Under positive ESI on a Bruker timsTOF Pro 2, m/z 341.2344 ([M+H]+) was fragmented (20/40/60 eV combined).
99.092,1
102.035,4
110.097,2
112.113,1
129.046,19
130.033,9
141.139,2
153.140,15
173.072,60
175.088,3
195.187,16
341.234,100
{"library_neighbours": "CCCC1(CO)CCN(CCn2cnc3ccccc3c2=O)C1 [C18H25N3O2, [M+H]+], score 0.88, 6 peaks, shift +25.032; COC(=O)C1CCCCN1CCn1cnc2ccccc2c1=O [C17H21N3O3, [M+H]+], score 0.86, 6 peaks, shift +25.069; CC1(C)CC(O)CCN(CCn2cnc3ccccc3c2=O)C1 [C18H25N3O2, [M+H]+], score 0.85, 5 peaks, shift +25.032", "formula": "C20H28N4O", "precursor_ion": "C20H29N4O+", "rdbe": "9", "smiles": "CC1CN(CCn2cnc3ccccc3c2=O)CCN(C2CCC2)C1"}
